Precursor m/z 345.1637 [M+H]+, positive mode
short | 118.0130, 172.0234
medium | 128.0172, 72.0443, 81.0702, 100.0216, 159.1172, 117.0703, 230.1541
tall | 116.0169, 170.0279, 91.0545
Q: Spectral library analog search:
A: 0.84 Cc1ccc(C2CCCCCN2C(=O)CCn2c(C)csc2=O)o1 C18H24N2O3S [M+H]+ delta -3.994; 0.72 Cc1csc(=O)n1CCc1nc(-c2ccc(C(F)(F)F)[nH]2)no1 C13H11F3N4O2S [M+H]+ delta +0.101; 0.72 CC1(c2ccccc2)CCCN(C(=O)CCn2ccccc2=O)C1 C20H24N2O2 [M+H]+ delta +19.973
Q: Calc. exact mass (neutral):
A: 344.1558
Q: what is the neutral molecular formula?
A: C19H24N2O2S
Q: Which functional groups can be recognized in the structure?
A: amide; benzene ring; thiazole
Q: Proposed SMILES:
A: Cc1csc(=O)n1CCC(=O)NCC1(c2ccccc2)CCCC1
Q: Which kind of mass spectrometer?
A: Bruker timsTOF Pro 2
Q: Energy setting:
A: 40 eV
Q: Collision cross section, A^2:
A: 183.6
